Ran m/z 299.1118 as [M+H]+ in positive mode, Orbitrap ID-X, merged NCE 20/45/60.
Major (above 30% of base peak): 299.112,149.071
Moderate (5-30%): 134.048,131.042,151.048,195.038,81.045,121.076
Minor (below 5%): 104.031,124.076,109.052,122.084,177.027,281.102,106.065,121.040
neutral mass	298.1041
fragments	151.048 C5H6F3N2+; 149.071 C8H9N2O+; 134.048 C7H6N2O+; 131.042 C5H5F2N2+; 81.045 C4H5N2+
formula	C13H13F3N4O
rdbe	8
smiles	CCc1ccncc1NC(=O)c1ccn(CC(F)(F)F)n1
